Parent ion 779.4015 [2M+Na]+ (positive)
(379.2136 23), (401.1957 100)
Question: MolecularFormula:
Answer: C22H26N4O2
Question: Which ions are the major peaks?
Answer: 401.1957 C22H26N4NaO2+
Question: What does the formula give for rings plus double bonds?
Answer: 12
Question: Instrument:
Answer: Bruker timsTOF Pro 2
Question: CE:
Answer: 20 eV
Question: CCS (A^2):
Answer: 255.8
